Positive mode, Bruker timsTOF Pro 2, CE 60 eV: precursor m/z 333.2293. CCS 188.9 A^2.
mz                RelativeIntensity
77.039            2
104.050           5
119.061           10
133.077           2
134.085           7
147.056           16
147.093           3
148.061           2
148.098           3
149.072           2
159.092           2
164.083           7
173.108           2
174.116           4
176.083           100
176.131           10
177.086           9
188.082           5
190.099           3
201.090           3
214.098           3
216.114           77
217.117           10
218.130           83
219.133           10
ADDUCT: [M+H]+
NEUTRAL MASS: 332.2212
PRECURSOR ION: C18H29N4O2+
FRAGMENTS: 218.130 C12H16N3O+, 216.114 C12H14N3O+, 176.131 C11H16N2+, 176.083 C9H10N3O+, 147.056 C8H7N2O+
FORMULA: C18H28N4O2
RDBE: 7
GROUPS: alcohol; urea; pyridine; pyrrolidine
SMILES: Cc1cc(CNC(=O)N2CCC(O)C2(C)C)cc(N2CCCC2)n1
